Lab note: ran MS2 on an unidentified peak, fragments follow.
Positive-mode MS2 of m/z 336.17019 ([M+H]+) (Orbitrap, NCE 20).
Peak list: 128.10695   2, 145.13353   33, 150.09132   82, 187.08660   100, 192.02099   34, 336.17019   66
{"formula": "C20H21N3O2", "smiles": "CCOc1ccc(N2CC(c3nc4ccc(C)cc4[nH]3)CC2=O)cc1"}
